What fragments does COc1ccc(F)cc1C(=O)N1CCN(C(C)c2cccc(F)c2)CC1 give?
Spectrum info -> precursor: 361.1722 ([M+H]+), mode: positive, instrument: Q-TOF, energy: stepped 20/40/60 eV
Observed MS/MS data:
#peak_mz height Annotation
77.040 8
95.030 9
103.055 33
110.017 7
123.061 55
153.036 100 C8H6FO2+
239.120 74 C12H16FN2O2+
361.173 31 C20H23F2N2O2+
